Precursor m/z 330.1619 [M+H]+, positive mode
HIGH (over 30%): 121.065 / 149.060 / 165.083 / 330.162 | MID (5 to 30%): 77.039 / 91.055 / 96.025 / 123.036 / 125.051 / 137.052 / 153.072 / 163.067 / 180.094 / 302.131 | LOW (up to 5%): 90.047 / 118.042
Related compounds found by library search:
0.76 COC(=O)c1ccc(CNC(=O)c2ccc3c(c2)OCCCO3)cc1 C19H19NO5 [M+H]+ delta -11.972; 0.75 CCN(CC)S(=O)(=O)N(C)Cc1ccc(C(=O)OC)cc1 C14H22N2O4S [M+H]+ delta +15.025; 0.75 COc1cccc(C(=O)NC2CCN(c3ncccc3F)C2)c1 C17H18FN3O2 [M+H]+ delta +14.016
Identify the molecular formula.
C18H20FN3O2
Label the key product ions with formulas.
165.083 C9H10FN2+; 149.060 C9H9O2+; 121.065 C8H9O+
Top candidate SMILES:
COC(=O)c1ccc(CNC2CCN(c3ncccc3F)C2)cc1
Assigned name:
methyl 4-({[1-(3-fluoropyridin-2-yl)pyrrolidin-3-yl]amino}methyl)benzoate
Instrument:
Bruker timsTOF Pro 2
Which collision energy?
stepped 20/40/60 eV
CCS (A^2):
171.1
